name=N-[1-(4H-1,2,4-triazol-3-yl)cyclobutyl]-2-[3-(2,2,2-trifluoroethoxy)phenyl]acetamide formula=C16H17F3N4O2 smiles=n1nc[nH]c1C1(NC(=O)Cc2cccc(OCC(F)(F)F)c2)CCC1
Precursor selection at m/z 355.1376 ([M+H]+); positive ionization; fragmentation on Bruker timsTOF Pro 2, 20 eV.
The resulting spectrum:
MZ = 122.072 139.098 189.054 234.074 355.138
rel_int = 100 30 4 5 65
label = - - [C9H8F3O+] [C10H11F3NO2+] [C16H18F3N4O2+]
Collision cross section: 179.1
